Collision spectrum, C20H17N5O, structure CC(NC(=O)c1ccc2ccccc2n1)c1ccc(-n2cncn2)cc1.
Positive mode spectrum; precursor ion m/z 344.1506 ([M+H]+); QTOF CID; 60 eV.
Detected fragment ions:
77.039(14%), 91.055(85%), 103.054(25%), 115.055(9%), 116.050(13%), 117.058(66%), 118.065(58%), 119.063(18%), 128.050(89%), 130.066(35%), 131.062(19%), 145.064(100%), 145.077(29%), 146.072(21%), 157.064(9%), 171.067(17%), 172.084(100%), 173.093(21%), 200.070(6%), 215.093(43%)
CCS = 199.8
